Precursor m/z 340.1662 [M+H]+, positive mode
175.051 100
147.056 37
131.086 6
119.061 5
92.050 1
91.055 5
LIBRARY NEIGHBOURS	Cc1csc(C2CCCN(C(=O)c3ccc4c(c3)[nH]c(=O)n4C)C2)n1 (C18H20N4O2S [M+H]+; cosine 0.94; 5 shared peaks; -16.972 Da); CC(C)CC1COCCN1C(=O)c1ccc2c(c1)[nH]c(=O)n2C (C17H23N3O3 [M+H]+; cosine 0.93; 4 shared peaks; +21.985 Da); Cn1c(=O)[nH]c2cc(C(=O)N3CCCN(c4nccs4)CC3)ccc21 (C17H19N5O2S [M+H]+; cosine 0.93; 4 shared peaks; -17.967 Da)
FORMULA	C19H21N3O3
FRAGMENTS	175.051 C9H7N2O2+, 147.056 C8H7N2O+, 131.086 C10H11+
SMILES	CC(NC(=O)c1ccc2[nH]c(=O)n(C)c2c1)C(O)Cc1ccccc1
INSTRUMENT	Bruker timsTOF Pro 2
COLLISION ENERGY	40 eV
CCS	186.5
